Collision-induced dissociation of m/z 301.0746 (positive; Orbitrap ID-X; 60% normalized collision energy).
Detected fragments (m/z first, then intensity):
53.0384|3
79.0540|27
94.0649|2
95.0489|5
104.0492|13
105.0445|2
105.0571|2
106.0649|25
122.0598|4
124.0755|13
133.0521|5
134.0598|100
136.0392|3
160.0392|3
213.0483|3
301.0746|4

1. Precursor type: [M+H]+
2. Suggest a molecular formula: C16H13ClN2O2
3. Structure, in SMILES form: Cc1ccc2oc(C(=O)Nc3cccc(Cl)c3C)cc2n1
